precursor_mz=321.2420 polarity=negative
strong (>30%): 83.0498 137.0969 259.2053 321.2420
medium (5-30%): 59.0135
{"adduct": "[M-H]-", "formula": "C20H34O3", "smiles": "C1(O)CC(C)(C)C2CCC(=C)C(CCC(C)CC(=O)O)C2(C)C1", "instrument": "Orbitrap ID-X", "collision_energy": "60% (normalized)"}
